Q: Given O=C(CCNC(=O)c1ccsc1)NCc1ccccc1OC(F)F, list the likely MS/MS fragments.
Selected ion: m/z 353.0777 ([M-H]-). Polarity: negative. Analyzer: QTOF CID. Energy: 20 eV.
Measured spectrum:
• 126.002(52) C5H4NOS-
• 132.046(16) C8H6NO-
• 176.072(10) C10H10NO2-
• 180.012(9) C8H6NO2S-
• 197.039(23) C8H9N2O2S-
• 207.024(19)
• 303.082(100) C15H15N2O3S-
• 329.990(3)
• 353.077(34) C16H15F2N2O3S-
CCS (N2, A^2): 174.6
